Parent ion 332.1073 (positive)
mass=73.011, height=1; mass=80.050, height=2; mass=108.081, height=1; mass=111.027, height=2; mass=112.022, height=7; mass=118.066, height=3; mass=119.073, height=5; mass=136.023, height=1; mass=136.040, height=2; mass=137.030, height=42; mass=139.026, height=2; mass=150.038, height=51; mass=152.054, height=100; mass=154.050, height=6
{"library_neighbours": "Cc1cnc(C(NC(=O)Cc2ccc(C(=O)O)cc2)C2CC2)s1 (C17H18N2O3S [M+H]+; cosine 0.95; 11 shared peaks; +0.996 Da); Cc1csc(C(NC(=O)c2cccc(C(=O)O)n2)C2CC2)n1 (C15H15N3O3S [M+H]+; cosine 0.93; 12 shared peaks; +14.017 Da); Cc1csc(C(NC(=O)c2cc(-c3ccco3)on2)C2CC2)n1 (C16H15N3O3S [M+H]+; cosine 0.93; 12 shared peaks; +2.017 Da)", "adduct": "[M+H]+", "formula": "C16H17N3O3S", "smiles": "Cc1csc(C(NC(=O)c2ccc(C(=O)O)c(C)n2)C2CC2)n1", "instrument": "Bruker timsTOF Pro 2", "collision_energy": "40 eV", "ccs": "179.4"}
